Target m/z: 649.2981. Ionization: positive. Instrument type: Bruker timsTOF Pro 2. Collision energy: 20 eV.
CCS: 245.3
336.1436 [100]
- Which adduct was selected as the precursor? [2M+Na]+
- Exact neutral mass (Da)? 313.1539
- Formula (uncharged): C16H19N5O2
